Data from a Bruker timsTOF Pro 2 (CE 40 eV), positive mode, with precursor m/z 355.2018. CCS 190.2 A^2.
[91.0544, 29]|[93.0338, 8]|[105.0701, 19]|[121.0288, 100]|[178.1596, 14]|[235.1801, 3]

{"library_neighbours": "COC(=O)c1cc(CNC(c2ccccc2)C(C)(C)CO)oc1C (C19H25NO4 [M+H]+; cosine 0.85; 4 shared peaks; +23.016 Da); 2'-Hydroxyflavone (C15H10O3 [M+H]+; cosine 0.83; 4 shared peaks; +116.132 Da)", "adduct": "[M+H]+", "formula": "C21H26N2O3", "precursor_ion": "C21H27N2O3+", "smiles": "CC(C)C(CNC(=O)CNC(=O)c1ccc(O)cc1)Cc1ccccc1"}
